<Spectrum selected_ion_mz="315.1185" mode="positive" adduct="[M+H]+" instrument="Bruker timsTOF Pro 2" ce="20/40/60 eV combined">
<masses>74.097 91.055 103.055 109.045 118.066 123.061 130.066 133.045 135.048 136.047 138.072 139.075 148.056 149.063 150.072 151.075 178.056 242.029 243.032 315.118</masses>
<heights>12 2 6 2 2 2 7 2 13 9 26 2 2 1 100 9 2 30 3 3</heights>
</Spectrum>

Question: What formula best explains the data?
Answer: C14H19FN2O3S
Question: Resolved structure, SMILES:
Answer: CCN(CC)S(=O)(=O)CC(=O)N1CCc2cccc(F)c21
